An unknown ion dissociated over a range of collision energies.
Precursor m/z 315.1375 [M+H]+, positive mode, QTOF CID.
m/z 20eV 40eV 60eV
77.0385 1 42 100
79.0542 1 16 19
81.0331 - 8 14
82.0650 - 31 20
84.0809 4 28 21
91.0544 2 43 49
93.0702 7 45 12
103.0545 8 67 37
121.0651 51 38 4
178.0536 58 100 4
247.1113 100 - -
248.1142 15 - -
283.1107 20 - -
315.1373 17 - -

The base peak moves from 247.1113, C10H19N2O3S+, at the lowest energy to 77.0385, C6H5+, at the highest.
Fragment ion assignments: 283.1107 C13H19N2O3S+; 247.1113 C10H19N2O3S+; 178.0536 C6H12NO3S+; 121.0651 C8H9O+; 103.0545 C8H7+; 93.0702 C7H9+; 91.0544 C7H7+; 84.0809 C5H10N+. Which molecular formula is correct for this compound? C14H22N2O4S. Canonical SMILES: COC1CCCN(S(=O)(=O)N2CCCC2c2ccco2)C1.
